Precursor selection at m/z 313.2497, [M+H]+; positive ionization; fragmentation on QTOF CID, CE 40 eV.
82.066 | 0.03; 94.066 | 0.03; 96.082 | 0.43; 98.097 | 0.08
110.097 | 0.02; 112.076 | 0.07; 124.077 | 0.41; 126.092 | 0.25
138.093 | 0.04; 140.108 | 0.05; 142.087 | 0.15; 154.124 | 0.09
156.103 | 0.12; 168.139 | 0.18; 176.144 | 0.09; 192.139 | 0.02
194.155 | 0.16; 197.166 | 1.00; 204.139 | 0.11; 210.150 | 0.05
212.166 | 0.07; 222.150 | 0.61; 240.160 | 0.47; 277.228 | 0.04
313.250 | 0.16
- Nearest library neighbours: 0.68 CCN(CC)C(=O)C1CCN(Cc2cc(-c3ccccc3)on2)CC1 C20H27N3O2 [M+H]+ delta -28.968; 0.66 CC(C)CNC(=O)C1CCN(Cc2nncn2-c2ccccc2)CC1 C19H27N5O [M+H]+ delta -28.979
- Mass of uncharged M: 312.2413
- Anyone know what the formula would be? C17H32N2O3
- Which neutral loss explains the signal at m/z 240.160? C4H11N
- Assigned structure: CC(C)N(C)C(=O)C1CCN(CC(O)C2(O)CCCC2)CC1
